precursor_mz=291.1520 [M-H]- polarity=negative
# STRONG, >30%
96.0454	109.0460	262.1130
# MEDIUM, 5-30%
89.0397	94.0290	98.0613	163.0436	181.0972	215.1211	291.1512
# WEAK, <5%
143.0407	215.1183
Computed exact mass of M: 292.1587
Formula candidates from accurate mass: C16H21FN2O2 (+2.0 ppm), C11H21F5N2O (+6.4 ppm), C11H24N4O3S (+8.1 ppm); 14 CHNOPSFCl formulas within 10 ppm
From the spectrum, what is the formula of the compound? C16H21FN2O2
Proposed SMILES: CCC(NC(=O)C1CCCC(=O)N1)c1ccc(C)c(F)c1
Name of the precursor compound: (2R)-N-[(1R)-1-(3-fluoro-4-methylphenyl)propyl]-6-oxopiperidine-2-carboxamide
MS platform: Bruker timsTOF Pro 2
Energy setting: 40 eV
Collision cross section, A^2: 175.1
